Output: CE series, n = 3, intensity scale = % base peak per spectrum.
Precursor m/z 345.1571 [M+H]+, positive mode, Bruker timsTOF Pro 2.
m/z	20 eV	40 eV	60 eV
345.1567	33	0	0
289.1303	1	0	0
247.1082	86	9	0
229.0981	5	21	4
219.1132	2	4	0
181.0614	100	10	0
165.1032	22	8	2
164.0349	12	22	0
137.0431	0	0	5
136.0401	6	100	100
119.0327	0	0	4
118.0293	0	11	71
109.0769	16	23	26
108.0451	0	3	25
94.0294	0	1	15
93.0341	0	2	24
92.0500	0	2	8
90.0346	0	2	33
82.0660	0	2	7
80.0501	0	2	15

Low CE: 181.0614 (C8H9N2O3+) most intense. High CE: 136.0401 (C7H6NO2+) most intense.
Formula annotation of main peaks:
247.1082 C13H15N2O3+, 229.0981 C13H13N2O2+, 181.0614 C8H9N2O3+, 165.1032 C9H13N2O+, 164.0349 C8H6NO3+, 136.0401 C7H6NO2+, 118.0293 C7H4NO+, 109.0769 C6H9N2+
From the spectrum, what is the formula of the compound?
C17H20N4O4
Candidate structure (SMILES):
CCc1nc(C2(NC(=O)c3ccc(C(=O)O)c(C)n3)CCCC2)no1
Common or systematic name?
6-{[1-(5-ethyl-1,2,4-oxadiazol-3-yl)cyclopentyl]carbamoyl}-2-methylpyridine-3-carboxylic acid
